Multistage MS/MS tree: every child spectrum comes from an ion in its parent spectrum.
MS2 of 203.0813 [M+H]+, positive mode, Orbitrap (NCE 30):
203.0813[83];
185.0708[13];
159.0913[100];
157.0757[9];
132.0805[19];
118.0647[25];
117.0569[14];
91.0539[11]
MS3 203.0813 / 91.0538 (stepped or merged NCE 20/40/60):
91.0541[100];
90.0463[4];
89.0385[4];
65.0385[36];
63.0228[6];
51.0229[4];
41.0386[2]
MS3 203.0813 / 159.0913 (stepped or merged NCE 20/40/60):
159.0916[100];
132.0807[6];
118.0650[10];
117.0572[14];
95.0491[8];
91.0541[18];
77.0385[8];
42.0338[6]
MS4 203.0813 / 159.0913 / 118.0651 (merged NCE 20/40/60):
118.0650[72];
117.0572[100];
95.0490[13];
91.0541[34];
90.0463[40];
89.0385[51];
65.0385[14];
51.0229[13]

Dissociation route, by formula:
C11H11N2O2+, minus CO2 gives C10H11N2+, minus C2H3N gives C8H8N+
- Formula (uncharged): C11H10N2O2
- Inferred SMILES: Cn1ncc(C(=O)O)c1-c1ccccc1
- Name: 1-Methyl-5-phenyl-1H-pyrazole-4-carboxylic acid
